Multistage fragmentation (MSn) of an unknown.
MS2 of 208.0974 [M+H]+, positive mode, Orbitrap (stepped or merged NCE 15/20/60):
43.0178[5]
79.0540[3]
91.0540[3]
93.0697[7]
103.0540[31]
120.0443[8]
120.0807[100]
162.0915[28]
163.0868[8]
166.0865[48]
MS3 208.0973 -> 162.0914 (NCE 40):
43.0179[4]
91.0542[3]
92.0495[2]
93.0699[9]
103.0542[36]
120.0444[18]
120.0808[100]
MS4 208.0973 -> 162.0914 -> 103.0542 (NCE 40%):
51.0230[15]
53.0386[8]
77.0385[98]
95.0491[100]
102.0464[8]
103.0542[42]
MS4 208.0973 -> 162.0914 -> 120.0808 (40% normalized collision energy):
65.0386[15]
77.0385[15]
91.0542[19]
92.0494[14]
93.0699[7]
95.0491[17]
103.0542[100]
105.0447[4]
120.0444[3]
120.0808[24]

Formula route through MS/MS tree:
C11H14NO3+ -(CH2O2)-> C10H12NO+ -(C2H5NO)-> C8H7+
C11H14NO3+ -(CH2O2)-> C10H12NO+ -(C2H2O)-> C8H10N+
Q: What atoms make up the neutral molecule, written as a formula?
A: C11H13NO3
Q: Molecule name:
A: N-Acetyl-L-phenylalanine
Q: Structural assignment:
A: N(C(C)=O)C(Cc1ccccc1)C(=O)O
Q: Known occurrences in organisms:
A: Caenorhabditis elegans
